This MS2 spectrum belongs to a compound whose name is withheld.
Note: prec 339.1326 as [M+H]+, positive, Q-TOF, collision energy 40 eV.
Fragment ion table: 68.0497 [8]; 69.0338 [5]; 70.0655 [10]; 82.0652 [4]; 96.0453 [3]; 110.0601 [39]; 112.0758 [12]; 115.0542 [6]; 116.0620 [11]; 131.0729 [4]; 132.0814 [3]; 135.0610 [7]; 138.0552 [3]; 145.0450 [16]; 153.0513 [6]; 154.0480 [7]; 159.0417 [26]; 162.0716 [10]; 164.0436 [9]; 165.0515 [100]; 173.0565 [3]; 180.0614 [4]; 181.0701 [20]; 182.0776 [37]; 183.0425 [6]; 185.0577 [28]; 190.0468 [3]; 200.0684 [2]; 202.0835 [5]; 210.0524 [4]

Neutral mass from [M+H]+: 339.1326 - 1.0073 = 338.1253 Da.
Of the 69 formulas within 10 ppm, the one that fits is C17H17F3N2O2 (+3.3 ppm, RDBE 9).
Top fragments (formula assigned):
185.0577 C10H8F3+, loss of C7H10N2O2
182.0776 C10H10F2N+, loss of C7H8FNO2
181.0701 C10H9F2N+, loss of C7H9FNO2
165.0515 C10H7F2+, loss of C7H11FN2O2
159.0417 C8H6F3+, loss of C9H12N2O2
145.0450 C10H6F+, loss of C7H12F2N2O2
110.0601 C6H8NO+, loss of C11H10F3NO
These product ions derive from Cc1noc(C)c1CC(=O)NC1CC1c1ccc(C(F)(F)F)cc1, molecular formula C17H17F3N2O2.
Exact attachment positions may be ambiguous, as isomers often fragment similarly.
